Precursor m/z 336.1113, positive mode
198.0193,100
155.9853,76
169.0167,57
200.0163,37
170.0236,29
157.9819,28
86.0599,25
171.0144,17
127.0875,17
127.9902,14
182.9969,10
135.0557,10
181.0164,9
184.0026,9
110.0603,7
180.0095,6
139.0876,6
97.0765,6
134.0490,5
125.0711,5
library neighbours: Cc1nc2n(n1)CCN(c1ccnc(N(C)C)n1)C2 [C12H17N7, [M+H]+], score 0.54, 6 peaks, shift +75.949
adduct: [M+H]+
candidate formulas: C16H18ClN3O3 (+1.1 ppm), C12H19F2N5S2 (-2.9 ppm), C15H23Cl2NO3 (-4.4 ppm); 72 CHNOPSFCl formulas within 10 ppm
formula: C16H18ClN3O3
fragments: 169.0167 C7H6ClN2O+; 155.9853 C6H3ClNO2+; 127.0875 C6H11N2O+
smiles: Cc1noc(C)c1N(C)C(=O)c1cnc(OCC2CC2)c(Cl)c1
instrument: Bruker timsTOF Pro 2
collision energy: 40 eV
ccs: 175.6
